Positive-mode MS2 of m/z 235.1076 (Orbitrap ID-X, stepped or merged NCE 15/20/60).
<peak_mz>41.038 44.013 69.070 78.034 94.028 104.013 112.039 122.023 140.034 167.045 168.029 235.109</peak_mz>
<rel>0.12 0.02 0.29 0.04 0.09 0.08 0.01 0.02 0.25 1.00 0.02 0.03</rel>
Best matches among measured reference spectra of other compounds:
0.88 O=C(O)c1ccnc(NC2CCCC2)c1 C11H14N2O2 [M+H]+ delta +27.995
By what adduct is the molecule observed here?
[M+H]+
Neutral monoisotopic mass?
234.1004
Which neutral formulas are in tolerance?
C10H16F2N2S (+0.4 ppm), C12H14N2O3 (-0.5 ppm), C6H15N6O2P (+3.9 ppm); 4 CHNOPSFCl formulas within 5 ppm
Top-ranked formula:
C12H14N2O3
Elemental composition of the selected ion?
C12H15N2O3+
Propose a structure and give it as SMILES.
CC1(NC(=O)c2cccc(C(=O)O)n2)CCC1
